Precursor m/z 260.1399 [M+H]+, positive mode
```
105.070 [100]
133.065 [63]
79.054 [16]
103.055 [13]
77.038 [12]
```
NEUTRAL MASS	259.1321
CANDIDATE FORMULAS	C7H17N9S (-0.5 ppm), C14H17N3O2 (+2.1 ppm), C12H22NO3P (-4.3 ppm), C11H21ClF3N (+4.5 ppm), C7H14FN9O (+8.1 ppm); 12 CHNOPSFCl formulas within 10 ppm
FORMULA	C14H17N3O2
FRAGMENTS	133.065 C9H9O+, 105.070 C8H9+, 103.055 C8H7+, 77.038 C6H5+
SMILES	Cc1cc(C)cc(C(=O)N(C)CCc2ncon2)c1
NAME	N,3,5-trimethyl-N-[2-(1,2,4-oxadiazol-3-yl)ethyl]benzamide
INSTRUMENT	Bruker timsTOF Pro 2
COLLISION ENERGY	40 eV
CCS	160.5
